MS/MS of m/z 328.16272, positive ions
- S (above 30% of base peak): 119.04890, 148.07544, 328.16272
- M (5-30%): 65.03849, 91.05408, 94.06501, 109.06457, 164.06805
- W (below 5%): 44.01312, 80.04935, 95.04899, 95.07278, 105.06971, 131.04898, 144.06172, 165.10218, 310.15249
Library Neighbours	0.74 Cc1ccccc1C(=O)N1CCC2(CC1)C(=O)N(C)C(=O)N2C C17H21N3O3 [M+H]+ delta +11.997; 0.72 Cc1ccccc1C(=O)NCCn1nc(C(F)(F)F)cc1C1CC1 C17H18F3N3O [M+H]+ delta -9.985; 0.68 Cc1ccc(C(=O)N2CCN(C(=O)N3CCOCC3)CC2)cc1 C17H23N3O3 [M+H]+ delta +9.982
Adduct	[M+H]+
Formula	C16H20F3N3O
Fragments	148.07544 C9H10NO+; 119.04890 C8H7O+; 91.05408 C7H7+
Diagnostic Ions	91.05408 = benzyl/tropylium
Smiles	NCCc1ccc(C(=O)NCC23CNCC2(C(F)(F)F)C3)cc1
Instrument	Orbitrap ID-X, MSn scans merged into one pseudo-MS2
Collision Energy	merged NCE 15/20/30/40/60
